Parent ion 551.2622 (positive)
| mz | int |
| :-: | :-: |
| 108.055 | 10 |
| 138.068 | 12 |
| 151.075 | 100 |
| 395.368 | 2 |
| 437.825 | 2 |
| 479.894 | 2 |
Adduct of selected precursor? [2M+H]+
State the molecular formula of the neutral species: C14H17N3O3
Tentative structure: COc1ccc(CN(C)c2cc(O)ncn2)cc1OC
What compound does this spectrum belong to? 6-{[(3,4-dimethoxyphenyl)methyl](methyl)amino}pyrimidin-4-ol
Instrument: Bruker timsTOF Pro 2
Collision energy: 60 eV
CCS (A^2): 217.1
